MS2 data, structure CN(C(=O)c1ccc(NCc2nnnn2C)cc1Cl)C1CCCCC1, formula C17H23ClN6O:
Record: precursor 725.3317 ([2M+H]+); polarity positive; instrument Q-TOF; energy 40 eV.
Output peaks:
363.170 100 <C17H24ClN6O+>;
281.092 4 <C11H14ClN6O+>;
279.127 19 <C15H20ClN2O+>;
250.050 2 <C10H9ClN5O+>;
197.048 2 <C9H10ClN2O+>
Collision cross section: 262.7
